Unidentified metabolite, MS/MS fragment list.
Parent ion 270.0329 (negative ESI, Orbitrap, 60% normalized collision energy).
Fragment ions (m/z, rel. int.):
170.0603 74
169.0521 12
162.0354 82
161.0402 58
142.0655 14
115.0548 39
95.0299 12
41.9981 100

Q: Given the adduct [M-H]-, what is the neutral mass? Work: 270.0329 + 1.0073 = 271.0402 Da.
formula_candidates=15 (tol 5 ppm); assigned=C12H11ClFNO3; error=-3.6 ppm; rdbe=7
Fragments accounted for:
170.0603 C11H8NO-, loss of CH2ClFO2
169.0521 C11H7NO-, loss of CH3ClFO2
161.0402 C10H6FO-, loss of C2H4ClNO2
95.0299 C6H4F-, loss of C6H6ClNO3
41.9981 CNO-, loss of C11H10ClFO2; cyanate
Annotated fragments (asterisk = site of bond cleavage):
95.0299 *c1cccc(F)c1*
The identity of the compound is O=C(O)C1CCCN1C(=O)c1cccc(F)c1Cl, formula C12H11ClFNO3.
